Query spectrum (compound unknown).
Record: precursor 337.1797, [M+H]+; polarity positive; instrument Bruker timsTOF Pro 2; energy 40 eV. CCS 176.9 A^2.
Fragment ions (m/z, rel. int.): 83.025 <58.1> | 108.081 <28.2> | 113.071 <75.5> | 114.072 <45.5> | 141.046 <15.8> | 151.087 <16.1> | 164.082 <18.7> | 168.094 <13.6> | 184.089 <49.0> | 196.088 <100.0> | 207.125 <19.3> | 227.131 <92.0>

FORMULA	C15H21FN6O2
SMILES	Cc1nnc(N2CC(F)CC2CN(C)Cc2nc(C3CC3)no2)o1
